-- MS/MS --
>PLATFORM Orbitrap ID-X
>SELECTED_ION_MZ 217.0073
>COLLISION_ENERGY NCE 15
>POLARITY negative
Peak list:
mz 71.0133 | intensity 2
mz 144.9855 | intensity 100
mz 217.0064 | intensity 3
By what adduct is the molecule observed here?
[M-H]-
Formula:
C9H8ClFO3
Write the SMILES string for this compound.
CC(Oc1ccc(F)cc1Cl)C(=O)O
Compound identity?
2-(2-chloro-4-fluorophenoxy)propanoic acid
